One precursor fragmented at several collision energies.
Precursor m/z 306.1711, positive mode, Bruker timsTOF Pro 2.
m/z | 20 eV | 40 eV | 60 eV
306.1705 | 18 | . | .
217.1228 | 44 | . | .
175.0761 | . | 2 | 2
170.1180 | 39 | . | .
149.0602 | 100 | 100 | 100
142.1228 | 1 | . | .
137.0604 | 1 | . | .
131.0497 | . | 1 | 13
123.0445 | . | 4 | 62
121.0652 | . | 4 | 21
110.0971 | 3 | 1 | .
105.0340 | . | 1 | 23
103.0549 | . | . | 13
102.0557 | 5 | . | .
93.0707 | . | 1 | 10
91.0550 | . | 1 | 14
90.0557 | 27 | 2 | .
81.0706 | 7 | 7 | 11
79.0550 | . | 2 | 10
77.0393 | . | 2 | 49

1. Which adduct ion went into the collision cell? [M+H]+
2. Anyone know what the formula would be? C17H23NO4
3. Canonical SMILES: COCC(=O)NCC1(c2ccc3c(c2)OCCO3)CCCC1
